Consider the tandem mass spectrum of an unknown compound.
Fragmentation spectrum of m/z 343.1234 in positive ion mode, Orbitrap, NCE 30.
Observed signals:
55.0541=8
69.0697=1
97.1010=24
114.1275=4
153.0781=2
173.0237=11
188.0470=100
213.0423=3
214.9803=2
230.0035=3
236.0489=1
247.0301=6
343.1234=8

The [M+H]+ assignment implies a neutral mass of 343.1234 - 1.0073 = 342.1161 Da.
Candidates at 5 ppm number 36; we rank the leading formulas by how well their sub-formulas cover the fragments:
C15H23N2O3PS -1.7 ppm, 99%
C16H23ClN2O2S -2.2 ppm, 99%
C16H20ClFN2O3 +4.3 ppm, 93%
C15H20FN2O4P +4.8 ppm, 93%
The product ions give C16H23ClN2O2S and C15H23N2O3PS the same support; formula: C16H23ClN2O2S (-2.2 ppm, RDBE 6).
Peak-by-peak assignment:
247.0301 C9H12ClN2O2S+, loss of C7H12
230.0035 C9H9ClNO2S+, loss of C7H15N
188.0470 C8H11ClNO2+, loss of C8H13NS
173.0237 C7H8ClNO2+, loss of C9H16NS
114.1275 C7H16N+, loss of C9H8ClNO2S
97.1010 C7H13+, loss of C9H11ClN2O2S
55.0541 C4H7+, loss of C12H17ClN2O2S
Assign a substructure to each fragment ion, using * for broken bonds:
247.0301 *NC(=S)Nc1cc(OC)c(Cl)cc1OC
230.0035 *C(=S)Nc1cc(OC)c(Cl)cc1OC
188.0470 *Nc1cc(OC)c(Cl)cc1OC
114.1275 *NC1CCCCCC1
With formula C16H23ClN2O2S, the structure that explains the spectrum is C1CCCCCC1NC(=S)Nc1cc(OC)c(Cl)cc1OC.
